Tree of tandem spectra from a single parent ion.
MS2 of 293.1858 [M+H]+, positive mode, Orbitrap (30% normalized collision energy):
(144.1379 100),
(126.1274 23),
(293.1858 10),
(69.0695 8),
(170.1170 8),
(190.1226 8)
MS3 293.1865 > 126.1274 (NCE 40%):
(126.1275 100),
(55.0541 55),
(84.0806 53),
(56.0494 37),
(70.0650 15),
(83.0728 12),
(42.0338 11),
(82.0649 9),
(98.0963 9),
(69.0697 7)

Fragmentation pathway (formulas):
C16H25N2O3+ -(C8H9NO3)-> C8H16N+
Formula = C16H24N2O3
Smiles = OCC1(CC)CCN(C(=O)Nc2cccc(OC)c2)CC1
